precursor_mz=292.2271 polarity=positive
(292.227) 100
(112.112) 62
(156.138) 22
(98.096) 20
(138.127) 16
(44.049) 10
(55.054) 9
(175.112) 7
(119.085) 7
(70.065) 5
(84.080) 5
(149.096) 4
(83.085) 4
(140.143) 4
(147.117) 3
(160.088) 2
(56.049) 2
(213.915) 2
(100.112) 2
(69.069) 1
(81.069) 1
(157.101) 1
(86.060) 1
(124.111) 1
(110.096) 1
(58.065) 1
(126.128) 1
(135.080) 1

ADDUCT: [M+H]+
FORMULA: C18H29NO2
FRAGMENTS: 175.112 C12H15O+, 156.138 C9H18NO+, 138.127 C9H16N+, 119.085 C9H11+, 112.112 C7H14N+, 98.096 C6H12N+, 55.054 C4H7+, 44.049 C2H6N+
GROUPS: alcohol, tertiary amine, benzene ring, piperidine
NAME: 3-(2-Methyl-1-piperidyl)-1-(2,3,5-trimethylphenoxy)-2-propanol
SMILES: Cc1cc(C)c(C)c(OCC(O)CN2CCCCC2C)c1
INSTRUMENT: Orbitrap ID-X
COLLISION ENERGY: NCE 20/45/60 merged
